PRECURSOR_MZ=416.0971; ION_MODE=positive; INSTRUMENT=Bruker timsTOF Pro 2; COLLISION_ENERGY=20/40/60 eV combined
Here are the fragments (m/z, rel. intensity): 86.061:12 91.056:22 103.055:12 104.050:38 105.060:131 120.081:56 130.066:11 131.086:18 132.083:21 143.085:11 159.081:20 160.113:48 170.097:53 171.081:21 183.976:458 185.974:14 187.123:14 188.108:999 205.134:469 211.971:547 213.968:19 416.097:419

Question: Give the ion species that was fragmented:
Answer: [M+H]+
Question: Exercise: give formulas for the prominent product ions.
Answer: 211.971 C8H7BrNO+, 205.134 C12H17N2O+, 188.108 C12H14NO+
Question: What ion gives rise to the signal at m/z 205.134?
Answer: C12H17N2O+
Question: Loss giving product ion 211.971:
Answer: C12H16N2O
Question: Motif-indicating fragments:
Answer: 91.056 = benzyl/tropylium
Question: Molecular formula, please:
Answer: C20H22BrN3O2
Question: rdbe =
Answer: 11
Question: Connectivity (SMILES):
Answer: Cc1ccc(Br)c(CC(=O)NC(CN2CCCC2=O)c2ccccc2)n1
